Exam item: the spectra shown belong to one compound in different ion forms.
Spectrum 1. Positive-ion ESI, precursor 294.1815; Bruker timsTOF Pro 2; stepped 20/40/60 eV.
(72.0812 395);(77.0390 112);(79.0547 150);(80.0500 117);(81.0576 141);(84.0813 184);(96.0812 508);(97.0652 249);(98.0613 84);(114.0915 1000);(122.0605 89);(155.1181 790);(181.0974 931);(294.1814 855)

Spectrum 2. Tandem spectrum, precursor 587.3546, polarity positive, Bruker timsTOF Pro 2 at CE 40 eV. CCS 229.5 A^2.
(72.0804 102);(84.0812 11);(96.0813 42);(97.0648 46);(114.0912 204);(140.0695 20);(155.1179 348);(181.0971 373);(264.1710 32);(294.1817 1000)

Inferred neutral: 293.1742 from 294.1815 as [M+H]+; 293.1737 from 587.3546 as [2M+H]+
Question: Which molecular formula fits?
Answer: C15H23N3O3
Question: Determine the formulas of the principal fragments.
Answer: from the [M+H]+ precursor, 181.0974 C9H13N2O2+; 155.1181 C8H15N2O+; 114.0915 C6H12NO+; 96.0812 C6H10N+; 72.0812 C4H10N+
Question: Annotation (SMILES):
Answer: C=CC1OCCC1NC(=O)NCC1CC(=O)N(C2CC2)C1
